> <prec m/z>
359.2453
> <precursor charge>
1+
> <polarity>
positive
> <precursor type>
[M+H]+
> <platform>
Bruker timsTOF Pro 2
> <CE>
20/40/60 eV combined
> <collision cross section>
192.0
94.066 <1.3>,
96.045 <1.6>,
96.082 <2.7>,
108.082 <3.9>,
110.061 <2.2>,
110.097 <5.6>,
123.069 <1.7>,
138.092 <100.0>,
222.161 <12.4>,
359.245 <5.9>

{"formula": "C20H30N4O2", "smiles": "Cc1nc(C(C)C)oc1CN1CC2CCCC2(c2nc(C(C)C)no2)C1"}
